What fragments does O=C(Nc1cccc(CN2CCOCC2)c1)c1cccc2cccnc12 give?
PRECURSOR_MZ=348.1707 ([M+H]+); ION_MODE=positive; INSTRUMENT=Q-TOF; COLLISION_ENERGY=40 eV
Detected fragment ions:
+++ (over 30%): [156.045 / 261.103]
++ (5 to 30%): [128.050 / 218.097 / 243.092 / 246.079]
+ (up to 5%): [245.088 / 259.087]
CCS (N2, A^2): 188.0
